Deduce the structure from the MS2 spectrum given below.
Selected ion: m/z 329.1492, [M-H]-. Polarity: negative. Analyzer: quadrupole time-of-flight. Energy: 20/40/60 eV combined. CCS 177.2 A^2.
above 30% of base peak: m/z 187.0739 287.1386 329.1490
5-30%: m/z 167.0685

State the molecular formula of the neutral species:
C16H21F3N2O2
Give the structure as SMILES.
CC(=O)N(C)CC(=O)NCC(C)(C)c1cccc(C(F)(F)F)c1
